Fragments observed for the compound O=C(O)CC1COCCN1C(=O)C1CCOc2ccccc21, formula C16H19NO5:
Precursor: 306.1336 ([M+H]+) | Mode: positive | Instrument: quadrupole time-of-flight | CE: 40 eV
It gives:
large (30-100%): 105.071 133.066 | medium (5-30%): 86.061 146.082 | small (0-5%): 79.054 103.055
Collision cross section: 164.5
